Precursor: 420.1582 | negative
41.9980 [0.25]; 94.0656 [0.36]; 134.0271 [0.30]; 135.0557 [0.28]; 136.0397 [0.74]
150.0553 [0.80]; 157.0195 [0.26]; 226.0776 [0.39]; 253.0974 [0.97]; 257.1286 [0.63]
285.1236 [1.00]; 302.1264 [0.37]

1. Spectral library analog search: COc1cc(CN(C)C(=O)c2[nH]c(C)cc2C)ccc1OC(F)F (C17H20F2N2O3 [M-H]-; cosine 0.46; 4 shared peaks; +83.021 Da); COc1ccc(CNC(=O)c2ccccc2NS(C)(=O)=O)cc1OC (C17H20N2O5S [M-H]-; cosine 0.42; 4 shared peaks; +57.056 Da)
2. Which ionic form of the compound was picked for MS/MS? [M-H]-
3. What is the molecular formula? C20H27N3O5S
4. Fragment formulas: 285.1236 C16H17N2O3-, 257.1286 C15H17N2O2-, 253.0974 C15H13N2O2-, 226.0776 C10H14N2O2S-, 150.0553 C8H8NO2-, 135.0557 C7H7N2O-, 134.0271 C4H8NO2S-, 94.0656 C6H8N-
5. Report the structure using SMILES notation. Cc1[nH]c(C(=O)NCc2cc(OC)ccc2OC)c(C)c1S(=O)(=O)N1CCCC1
6. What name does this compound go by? N-[(2,5-DIMETHOXYPHENYL)METHYL]-3,5-DIMETHYL-4-(PYRROLIDINE-1-SULFONYL)-1H-PYRROLE-2-CARBOXAMIDE
7. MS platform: Orbitrap ID-X
8. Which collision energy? 60% (normalized)
